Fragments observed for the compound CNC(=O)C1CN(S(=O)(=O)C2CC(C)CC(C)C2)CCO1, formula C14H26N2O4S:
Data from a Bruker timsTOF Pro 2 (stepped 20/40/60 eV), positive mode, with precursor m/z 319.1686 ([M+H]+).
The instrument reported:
319.1690:5[C14H27N2O4S+] 255.2073:4 191.0489:21 173.0378:4[C6H9N2O2S+] 145.0976:100[C6H13N2O2+] 116.0711:5[C5H10NO2+] 116.0169:7[C4H6NOS+] 114.0553:2[C5H8NO2+] 111.1172:20[C8H15+] 86.0606:35[C4H8NO+] 69.0705:12[C5H9+]
CCS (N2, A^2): 173.1
